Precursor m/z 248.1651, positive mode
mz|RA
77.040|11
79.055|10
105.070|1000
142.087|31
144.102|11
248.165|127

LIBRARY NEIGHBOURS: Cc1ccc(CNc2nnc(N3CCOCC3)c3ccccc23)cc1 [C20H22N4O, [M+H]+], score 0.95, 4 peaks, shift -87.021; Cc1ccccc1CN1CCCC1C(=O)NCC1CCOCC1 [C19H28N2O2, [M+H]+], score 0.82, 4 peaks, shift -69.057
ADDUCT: [M+H]+
NEUTRAL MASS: 247.1572
FORMULA: C15H21NO2
FRAGMENTS: 142.087 C7H12NO2+, 105.070 C8H9+
NAME: rac-(2R,6R)-6-methyl-1-[(2-methylphenyl)methyl]piperidine-2-carboxylic acid
SMILES: C1(C(=O)O)CCCC(C)N1Cc1ccccc1C
INSTRUMENT: Bruker timsTOF Pro 2
COLLISION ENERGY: 20 eV
CCS: 154.3
